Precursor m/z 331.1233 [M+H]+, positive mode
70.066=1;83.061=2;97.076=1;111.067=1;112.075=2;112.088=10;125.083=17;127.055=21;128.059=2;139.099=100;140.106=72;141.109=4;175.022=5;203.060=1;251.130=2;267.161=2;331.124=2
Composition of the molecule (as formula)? C16H18N4O2S. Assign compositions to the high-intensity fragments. 175.022 C10H7OS+; 139.099 C6H11N4+; 127.055 C10H7+; 125.083 C5H9N4+; 112.088 C5H10N3+. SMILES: CC(C)c1nc(NS(=O)(=O)c2ccc3ccccc3c2)n(C)n1. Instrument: Bruker timsTOF Pro 2. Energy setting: 40 eV. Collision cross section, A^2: 178.1.
